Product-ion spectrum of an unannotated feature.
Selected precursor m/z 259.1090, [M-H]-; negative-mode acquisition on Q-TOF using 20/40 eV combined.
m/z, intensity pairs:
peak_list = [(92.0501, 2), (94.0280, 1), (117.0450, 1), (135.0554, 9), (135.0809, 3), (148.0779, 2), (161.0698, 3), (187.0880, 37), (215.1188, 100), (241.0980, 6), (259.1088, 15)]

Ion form [M-H]-; neutral M computed as 259.1090 + 1.0073 = 260.1163.
For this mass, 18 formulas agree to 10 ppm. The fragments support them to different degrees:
C14H16N2O3 +0.7 ppm, 97%
C8H17N6O2P +4.7 ppm, 100%
C7H13FN8O2 +6.6 ppm, 100%
Equal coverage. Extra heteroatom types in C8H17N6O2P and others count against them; C14H16N2O3 stands (+0.7 ppm, RDBE 8).
What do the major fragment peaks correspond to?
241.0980 C14H13N2O2-, loss of water (H2O)
215.1188 C13H15N2O-, loss of carbon dioxide (CO2)
187.0880 C11H11N2O-, loss of C3H4O2
135.0554 C7H7N2O-, loss of C7H8O2
Pieces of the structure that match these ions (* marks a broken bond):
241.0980 *C(=O)C1CC1C1CC1NC(=O)c1cc(C)ccn1
215.1188 *C1CC1C1CC1NC(=O)c1cc(C)ccn1
187.0880 *C(*)C1CC1NC(=O)c1cc(C)ccn1
135.0554 *NC(=O)c1cc(C)ccn1
The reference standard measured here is (1RS,1'RS&,2RS,2'RS&)-2'-(4-methylpyridine-2-amido)-[1,1'-bi(cyclopropane)]-2-carboxylic acid, C14H16N2O3, Cc1ccnc(C(=O)NC2CC2C2CC2C(=O)O)c1.
